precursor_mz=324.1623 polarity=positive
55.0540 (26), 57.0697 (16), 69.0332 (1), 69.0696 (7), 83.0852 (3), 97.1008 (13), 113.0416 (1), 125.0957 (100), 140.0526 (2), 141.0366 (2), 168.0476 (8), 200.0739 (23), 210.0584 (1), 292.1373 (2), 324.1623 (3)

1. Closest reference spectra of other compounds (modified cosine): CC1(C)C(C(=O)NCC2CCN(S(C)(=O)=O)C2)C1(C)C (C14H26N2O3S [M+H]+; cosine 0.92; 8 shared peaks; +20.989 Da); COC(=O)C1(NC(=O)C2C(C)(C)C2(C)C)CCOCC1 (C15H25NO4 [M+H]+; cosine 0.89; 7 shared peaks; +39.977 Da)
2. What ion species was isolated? [M+H]+
3. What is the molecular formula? C17H25NO3S
4. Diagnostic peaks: 57.0697 = butyl cation
5. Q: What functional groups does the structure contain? ester; amide; methoxy; thiophene
6. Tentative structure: CCc1c(C)sc(NC(=O)C2C(C)(C)C2(C)C)c1C(=O)OC
7. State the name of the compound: methyl 4-ethyl-5-methyl-2-{[(2,2,3,3-tetramethylcyclopropyl)carbonyl]amino}-3-thiophenecarboxylate
8. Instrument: Orbitrap ID-X
9. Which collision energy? NCE 15/20/60 merged
